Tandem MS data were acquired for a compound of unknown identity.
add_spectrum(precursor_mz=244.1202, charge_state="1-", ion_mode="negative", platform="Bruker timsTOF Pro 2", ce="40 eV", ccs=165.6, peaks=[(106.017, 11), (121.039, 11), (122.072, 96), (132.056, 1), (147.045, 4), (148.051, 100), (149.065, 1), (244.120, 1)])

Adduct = [M-H]-
Formula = C12H15N5O
Smiles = Cn1ccc(CC(=O)Nc2cc(C3CC3)n[nH]2)n1
